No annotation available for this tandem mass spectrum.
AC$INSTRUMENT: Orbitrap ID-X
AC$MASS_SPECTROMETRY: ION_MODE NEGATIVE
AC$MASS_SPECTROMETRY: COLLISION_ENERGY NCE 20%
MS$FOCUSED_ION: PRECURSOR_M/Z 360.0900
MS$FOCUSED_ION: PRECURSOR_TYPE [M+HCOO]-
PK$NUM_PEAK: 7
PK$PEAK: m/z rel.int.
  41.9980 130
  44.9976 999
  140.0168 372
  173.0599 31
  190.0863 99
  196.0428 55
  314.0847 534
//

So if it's [M+HCOO]-, the molecule itself is 360.0900 - 44.9982 = 315.0918 Da.
Of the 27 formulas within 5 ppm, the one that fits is C17H17NO3S (-3.5 ppm, RDBE 10).
Working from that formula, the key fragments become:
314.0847 C17H16NO3S-, loss of formic acid from the adduct (CH2O2)
196.0428 C9H10NO2S-, loss of C9H8O3
190.0863 C11H12NO2-, loss of C7H6O3S
173.0599 C11H9O2-, loss of C7H9NO3S
140.0168 C6H6NOS-, loss of C12H12O4
41.9980 CNO-, loss of C17H18O4S; cyanate
Portions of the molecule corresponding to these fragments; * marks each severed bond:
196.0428 *C(O)CCNC(=O)Cc1cccs1
190.0863 *NCCC(O)c1cc2ccccc2o1
173.0599 *CCC(O)c1cc2ccccc2o1
140.0168 *NC(=O)Cc1cccs1
Candidate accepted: O=C(Cc1cccs1)NCCC(O)c1cc2ccccc2o1, C17H17NO3S.
